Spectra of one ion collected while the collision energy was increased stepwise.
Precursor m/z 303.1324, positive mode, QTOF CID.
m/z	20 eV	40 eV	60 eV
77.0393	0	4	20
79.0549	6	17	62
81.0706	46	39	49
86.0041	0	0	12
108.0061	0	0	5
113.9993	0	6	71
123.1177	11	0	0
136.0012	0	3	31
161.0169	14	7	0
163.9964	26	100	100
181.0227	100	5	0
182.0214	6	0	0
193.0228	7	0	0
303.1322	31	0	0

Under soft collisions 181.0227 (C5H4F3N2O2+) leads; under hard collisions 163.9964 (C5HF3NO2+) leads.
adduct	[M+H]+
fragments	181.0227 C5H4F3N2O2+, 163.9964 C5HF3NO2+, 161.0169 C5H3F2N2O2+, 136.0012 C4HF3NO+, 123.1177 C9H15+, 81.0706 C6H9+
formula	C14H17F3N2O2
smiles	C1CCC1(CNC(=O)c1ncoc1C(F)(F)F)C1CCC1
